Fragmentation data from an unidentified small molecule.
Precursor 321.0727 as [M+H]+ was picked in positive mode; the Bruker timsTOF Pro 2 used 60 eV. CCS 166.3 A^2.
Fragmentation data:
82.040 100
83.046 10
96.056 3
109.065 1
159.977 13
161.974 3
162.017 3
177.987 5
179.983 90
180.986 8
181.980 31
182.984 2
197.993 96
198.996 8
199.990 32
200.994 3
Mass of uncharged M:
320.0652
Molecular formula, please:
C12H12ClF3N4O
Compute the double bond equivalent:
7
Structure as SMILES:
CC(C)n1ncnc1Cn1cc(C(F)(F)F)cc(Cl)c1=O
